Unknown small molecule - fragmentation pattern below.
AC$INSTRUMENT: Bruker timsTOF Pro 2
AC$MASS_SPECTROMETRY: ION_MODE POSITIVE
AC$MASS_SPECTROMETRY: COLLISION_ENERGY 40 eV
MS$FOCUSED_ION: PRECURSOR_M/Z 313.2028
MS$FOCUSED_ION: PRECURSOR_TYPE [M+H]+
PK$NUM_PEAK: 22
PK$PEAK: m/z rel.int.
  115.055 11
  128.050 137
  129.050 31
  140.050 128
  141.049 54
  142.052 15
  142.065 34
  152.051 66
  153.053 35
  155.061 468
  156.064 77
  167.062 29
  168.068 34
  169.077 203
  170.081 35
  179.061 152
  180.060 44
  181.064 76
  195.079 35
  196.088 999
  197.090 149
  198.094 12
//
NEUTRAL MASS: 312.1950
FORMULA: C18H24N4O
RDBE: 9
SMILES: Cn1cc(CNCC(O)C(C)(C)C)c(-c2ccc(C#N)cc2)n1
